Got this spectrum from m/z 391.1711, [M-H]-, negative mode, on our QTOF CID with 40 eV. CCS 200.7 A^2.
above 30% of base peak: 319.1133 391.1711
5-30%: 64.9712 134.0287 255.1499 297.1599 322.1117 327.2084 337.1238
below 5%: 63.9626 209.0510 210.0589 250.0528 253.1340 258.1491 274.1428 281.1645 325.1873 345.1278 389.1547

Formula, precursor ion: C20H27N2O4S-
Annotated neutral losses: C2H6O (ethanol) to 345.1278
Best-fit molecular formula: C20H28N2O4S
Structural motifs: amide; sulfonamide; benzene ring; pyrrolidine
What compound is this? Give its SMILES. CCOC1CC2(CCN(C(=O)c3cccc(S(=O)(=O)NCC4CC4)c3)C2)C1
